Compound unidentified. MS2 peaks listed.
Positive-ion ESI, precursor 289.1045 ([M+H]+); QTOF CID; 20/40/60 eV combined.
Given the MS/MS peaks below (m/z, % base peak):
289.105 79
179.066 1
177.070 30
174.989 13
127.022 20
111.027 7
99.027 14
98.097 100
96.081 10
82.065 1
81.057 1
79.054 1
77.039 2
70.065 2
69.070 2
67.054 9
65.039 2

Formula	C12H20N2O2S2
Smiles	Cc1cc(S(=O)(=O)NCC2CCNCC2)sc1C
